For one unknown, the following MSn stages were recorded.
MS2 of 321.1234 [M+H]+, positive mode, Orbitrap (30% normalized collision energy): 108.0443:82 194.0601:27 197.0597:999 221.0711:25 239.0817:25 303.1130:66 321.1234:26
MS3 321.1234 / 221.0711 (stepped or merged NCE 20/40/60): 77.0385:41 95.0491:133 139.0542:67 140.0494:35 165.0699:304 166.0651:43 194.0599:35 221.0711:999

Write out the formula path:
C19H17N2O3+, minus C5H8O2 gives C14H9N2O+
Formula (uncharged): C19H16N2O3
Suggested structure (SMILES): Cc1ccc(C=NNC(=O)c2ccccc2Oc2ccccc2)o1
